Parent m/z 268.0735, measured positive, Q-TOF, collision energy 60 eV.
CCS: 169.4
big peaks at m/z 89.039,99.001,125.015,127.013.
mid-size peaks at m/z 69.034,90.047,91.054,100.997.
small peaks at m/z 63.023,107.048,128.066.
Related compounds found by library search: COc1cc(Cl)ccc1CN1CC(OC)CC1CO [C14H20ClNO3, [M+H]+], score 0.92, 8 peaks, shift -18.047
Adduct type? [M+H-NH3]+
Elemental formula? C13H17ClN2O3
Give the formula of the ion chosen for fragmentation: C13H15ClNO3+
Tentative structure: Cc1cc(Cl)ccc1OCC(=O)NC(C)CC(N)=O
